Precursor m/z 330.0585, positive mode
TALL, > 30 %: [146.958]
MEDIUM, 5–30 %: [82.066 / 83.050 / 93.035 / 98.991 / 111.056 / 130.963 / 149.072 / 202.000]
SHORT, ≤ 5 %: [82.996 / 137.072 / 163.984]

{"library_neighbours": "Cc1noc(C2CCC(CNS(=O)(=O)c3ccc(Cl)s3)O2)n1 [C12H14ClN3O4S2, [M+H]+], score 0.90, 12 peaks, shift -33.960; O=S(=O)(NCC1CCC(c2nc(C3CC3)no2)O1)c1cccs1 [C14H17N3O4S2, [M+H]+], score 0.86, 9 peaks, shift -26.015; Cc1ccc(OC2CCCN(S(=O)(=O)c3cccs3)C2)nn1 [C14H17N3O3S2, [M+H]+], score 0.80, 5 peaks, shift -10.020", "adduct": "[M+H]+", "formula": "C12H15N3O4S2", "fragments": "149.072 C8H9N2O+; 146.958 C4H3O2S2+; 83.050 C5H7O+", "smiles": "Cc1noc(C2CCC(CNS(=O)(=O)c3cccs3)O2)n1", "instrument": "Bruker timsTOF Pro 2", "collision_energy": "40 eV", "ccs": "165.2"}
